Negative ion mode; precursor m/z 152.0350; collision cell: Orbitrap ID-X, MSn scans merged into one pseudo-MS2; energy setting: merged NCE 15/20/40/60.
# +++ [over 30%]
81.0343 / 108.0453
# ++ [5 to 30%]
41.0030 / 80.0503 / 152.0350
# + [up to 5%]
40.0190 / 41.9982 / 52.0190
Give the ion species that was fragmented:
[M-H]-
Candidate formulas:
C5H9F2NS (-0.7 ppm), C7H7NO3 (-2.1 ppm)
Chemical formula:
C7H7NO3
What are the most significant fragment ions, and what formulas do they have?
108.0453 C6H6NO-, 80.0503 C5H6N-, 40.0190 C2H2N-
Which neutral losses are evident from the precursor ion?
CO2 (carbon dioxide) to 108.0453
Give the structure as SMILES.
O=C(O)c1ocnc1C1CC1
